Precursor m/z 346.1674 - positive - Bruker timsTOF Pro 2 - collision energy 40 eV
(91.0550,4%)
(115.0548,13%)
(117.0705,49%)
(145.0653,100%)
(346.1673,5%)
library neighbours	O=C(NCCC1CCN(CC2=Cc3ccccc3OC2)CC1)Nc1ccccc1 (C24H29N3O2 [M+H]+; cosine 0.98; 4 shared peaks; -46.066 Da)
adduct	[M+H]+
formula	C20H19N5O
fragments	145.0653 C10H9O+, 117.0705 C9H9+, 115.0548 C9H7+, 91.0550 C7H7+
rdbe	14
smiles	O=C(c1cccc2c1CCC2)N1CCn2c(nnc2-c2cccnc2)C1
name	3-[7-(2,3-dihydro-1H-indene-4-carbonyl)-5H,6H,7H,8H-[1,2,4]triazolo[4,3-a]pyrazin-3-yl]pyridine
